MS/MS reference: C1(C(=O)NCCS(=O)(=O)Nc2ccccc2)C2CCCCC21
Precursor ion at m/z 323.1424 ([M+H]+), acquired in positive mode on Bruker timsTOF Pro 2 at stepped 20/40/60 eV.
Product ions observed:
67.0547  8;
77.0390  4;
79.0547  17;
81.0340  9;
81.0703  5;
93.0705  6;
95.0862  38;
105.0711  3;
123.0813  93;
166.1233  7;
230.0850  100;
232.0823  7;
323.1418  2
